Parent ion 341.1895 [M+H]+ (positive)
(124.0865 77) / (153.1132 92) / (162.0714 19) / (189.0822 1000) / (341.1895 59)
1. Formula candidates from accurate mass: C10H28N8OS2 (-1.5 ppm), C20H24F4 (+2.4 ppm), C18H21FN6 (+3.1 ppm), C15H33O4PS (-4.4 ppm), C22H25FO2 (-4.8 ppm); 20 CHNOPSFCl formulas within 5 ppm
2. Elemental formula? C18H21FN6
3. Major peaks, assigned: 189.0822 C11H10FN2+, 153.1132 C7H13N4+, 124.0865 C6H10N3+
4. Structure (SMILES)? C1Cc2[nH]cnc2C(c2ccc(F)cc2)N1Cc1nn(CC)nc1C
5. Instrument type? Orbitrap ID-X
6. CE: NCE 20%
